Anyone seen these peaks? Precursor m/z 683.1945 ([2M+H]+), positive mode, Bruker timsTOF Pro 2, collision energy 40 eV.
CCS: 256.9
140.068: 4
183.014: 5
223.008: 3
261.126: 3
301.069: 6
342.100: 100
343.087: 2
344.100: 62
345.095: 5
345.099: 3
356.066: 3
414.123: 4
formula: C18H16ClN3O2
fragments: 342.100 C18H17ClN3O2+
